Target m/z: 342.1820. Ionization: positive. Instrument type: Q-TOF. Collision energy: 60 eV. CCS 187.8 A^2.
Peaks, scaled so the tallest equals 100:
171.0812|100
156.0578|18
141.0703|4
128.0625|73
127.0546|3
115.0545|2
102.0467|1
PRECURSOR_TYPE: [M+H]+. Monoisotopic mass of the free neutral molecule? 341.1739. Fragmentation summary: 171.0812 C12H11O+; 141.0703 C11H9+; 128.0625 C10H8+. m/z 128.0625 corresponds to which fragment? C10H8+. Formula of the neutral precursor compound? C19H23N3O3. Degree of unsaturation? 10. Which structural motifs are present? amide; methoxy; urea; benzene ring; piperidine. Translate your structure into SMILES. COc1ccc2cc(CNC(=O)C3CCCN(C(N)=O)C3)ccc2c1.
